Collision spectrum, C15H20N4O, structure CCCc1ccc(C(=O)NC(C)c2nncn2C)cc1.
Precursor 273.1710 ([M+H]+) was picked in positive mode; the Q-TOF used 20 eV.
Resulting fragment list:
{84.0558=7(C3H6N3+) 110.0718=10(C5H8N3+) 147.0813=100(C10H11O+) 273.1717=26(C15H21N4O+)}
